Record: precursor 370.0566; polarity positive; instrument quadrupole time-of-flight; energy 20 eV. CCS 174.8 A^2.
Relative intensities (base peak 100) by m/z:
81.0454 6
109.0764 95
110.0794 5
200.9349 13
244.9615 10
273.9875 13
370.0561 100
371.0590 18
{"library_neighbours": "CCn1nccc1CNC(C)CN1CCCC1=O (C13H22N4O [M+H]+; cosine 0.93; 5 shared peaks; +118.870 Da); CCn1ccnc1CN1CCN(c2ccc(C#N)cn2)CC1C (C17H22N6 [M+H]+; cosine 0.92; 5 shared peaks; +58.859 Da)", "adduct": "[M+H]+", "neutral_mass": "369.0488", "formula": "C15H17BrFN3O2", "groups": "amide, alcohol, benzene ring, pyrazole, aryl fluoride, aryl bromide", "smiles": "CCn1cc(CN(CCO)C(=O)c2cc(F)ccc2Br)cn1"}
